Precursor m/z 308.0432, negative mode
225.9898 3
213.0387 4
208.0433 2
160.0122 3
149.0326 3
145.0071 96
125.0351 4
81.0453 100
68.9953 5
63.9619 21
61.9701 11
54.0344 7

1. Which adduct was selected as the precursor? [M-H]-
2. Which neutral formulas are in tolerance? C9H10F3N5O2S (-0.8 ppm), C7H12F4N3O4P (+1.0 ppm), C10H12FNO9 (+2.8 ppm), C7H17Cl2N3O6 (+3.4 ppm); 31 CHNOPSFCl formulas within 5 ppm
3. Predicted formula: C9H10F3N5O2S
4. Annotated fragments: 225.9898 C5H3F3N3O2S-, 145.0071 C4H5N2O2S-, 81.0453 C4H5N2-, 68.9953 CF3-, 63.9619 O2S-, 61.9701 NOS-
5. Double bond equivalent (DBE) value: 6
6. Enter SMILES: Cn1cc(S(=O)(=O)Nc2cn(C)nc2C(F)(F)F)cn1
7. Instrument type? Orbitrap ID-X
8. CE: NCE 60%
